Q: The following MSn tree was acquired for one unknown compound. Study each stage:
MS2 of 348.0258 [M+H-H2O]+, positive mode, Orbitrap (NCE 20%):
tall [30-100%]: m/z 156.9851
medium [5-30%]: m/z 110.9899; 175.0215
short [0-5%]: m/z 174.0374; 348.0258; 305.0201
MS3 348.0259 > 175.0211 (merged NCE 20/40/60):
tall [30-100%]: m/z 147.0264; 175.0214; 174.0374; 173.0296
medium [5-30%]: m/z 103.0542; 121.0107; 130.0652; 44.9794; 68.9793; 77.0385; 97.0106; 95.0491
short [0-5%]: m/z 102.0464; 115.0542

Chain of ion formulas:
C17H12ClFNO2S+ -(C7H5ClFNO)-> C10H7OS+
formula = C17H13ClFNO3S
smiles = O=C(NCC(O)c1ccc(-c2ccsc2)o1)c1c(F)cccc1Cl
